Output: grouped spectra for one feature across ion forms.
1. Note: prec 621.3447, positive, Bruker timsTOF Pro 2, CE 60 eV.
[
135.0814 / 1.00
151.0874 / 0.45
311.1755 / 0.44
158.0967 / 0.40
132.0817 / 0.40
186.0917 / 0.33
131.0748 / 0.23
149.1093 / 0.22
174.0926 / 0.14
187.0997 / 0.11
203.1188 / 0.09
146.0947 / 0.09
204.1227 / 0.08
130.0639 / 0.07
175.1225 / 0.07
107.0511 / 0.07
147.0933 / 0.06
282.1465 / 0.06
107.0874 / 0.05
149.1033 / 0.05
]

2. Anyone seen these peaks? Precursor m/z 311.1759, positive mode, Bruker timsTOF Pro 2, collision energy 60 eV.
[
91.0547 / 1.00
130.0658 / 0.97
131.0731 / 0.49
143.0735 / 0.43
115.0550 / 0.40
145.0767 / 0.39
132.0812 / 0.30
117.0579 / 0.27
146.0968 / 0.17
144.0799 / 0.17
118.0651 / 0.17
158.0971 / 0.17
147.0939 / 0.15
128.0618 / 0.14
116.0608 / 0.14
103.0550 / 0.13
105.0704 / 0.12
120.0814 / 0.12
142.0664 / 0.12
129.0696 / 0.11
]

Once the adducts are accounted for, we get 310.1687 from 621.3447 as [2M+H]+, 310.1686 from 311.1759 as [M+H]+.
Molecular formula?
C19H22N2O2
Fragmentation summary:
from the [2M+H]+ precursor, 186.0917 C12H12NO+; 158.0967 C11H12N+; 135.0814 C9H11O+; 132.0817 C9H10N+; 131.0748 C9H9N+
Canonical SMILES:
Cc1cccc(OC(C)C(=O)Nc2cccc3c2CCNC3)c1
Name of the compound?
2-(3-methylphenoxy)-N-(1,2,3,4-tetrahydroisoquinolin-5-yl)propanamide
